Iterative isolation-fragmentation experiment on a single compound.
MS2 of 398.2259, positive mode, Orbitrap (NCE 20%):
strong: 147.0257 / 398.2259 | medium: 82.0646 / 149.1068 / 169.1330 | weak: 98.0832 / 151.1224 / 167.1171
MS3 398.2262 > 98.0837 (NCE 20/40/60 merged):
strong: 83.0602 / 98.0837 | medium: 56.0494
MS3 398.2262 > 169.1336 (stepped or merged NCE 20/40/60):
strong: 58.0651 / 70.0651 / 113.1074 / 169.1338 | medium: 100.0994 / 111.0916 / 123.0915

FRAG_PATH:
C23H32N3OS+ -(C18H22NOS)-> C5H10N2+
C23H32N3OS+ -(C14H15NS)-> C9H17N2O+
{"adduct": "[M+H]+", "formula": "C23H31N3OS", "smiles": "CN1CCN(CC#CCOC2CCN(Cc3csc4ccccc34)CC2)CC1"}
